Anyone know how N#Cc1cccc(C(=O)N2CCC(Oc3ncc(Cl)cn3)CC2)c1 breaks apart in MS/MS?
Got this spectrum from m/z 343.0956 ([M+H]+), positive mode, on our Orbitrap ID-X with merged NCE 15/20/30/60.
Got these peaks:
+++ [above 30% of base peak]: 213.1022 [C13H13N2O+]
++ [5-30%]: 130.0283 [C8H4NO+]; 298.0367 [C15H9ClN3O2+]; 343.0950 [C17H16ClN4O2+]
